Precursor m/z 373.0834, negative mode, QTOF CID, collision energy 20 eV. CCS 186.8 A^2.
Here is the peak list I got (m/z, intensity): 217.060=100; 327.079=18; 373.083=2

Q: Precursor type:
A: [M+HCOO]-
Q: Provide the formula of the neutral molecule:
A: C15H15F3N2OS
Q: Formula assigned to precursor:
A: C16H16F3N2O3S-
Q: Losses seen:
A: CH2O2 (formic acid from the adduct) to 327.079
Q: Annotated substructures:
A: urea, benzene ring, thiophene, trifluoromethyl
Q: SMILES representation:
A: O=C(NCCc1cccs1)NCc1ccc(C(F)(F)F)cc1
